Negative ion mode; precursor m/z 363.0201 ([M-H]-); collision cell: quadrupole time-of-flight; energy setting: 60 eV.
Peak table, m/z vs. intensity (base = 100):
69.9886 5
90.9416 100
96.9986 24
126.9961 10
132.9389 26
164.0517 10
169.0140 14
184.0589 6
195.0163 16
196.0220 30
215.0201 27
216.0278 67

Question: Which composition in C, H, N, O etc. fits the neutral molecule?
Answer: C14H12ClF3N2O2S
Question: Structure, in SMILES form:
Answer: O=C(NCCC(c1ccccc1)C(F)(F)F)c1snc(O)c1Cl
